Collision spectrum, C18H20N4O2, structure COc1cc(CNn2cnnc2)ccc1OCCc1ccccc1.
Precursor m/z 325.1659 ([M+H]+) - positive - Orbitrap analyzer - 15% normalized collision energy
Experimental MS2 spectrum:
Large (over 30%): 256.1329 [C16H18NO2+]. Medium (5 to 30%): 105.0695 [C8H9+], 152.0702 [C8H10NO2+]. Small (up to 5%): 325.1667 [C18H21N4O2+].
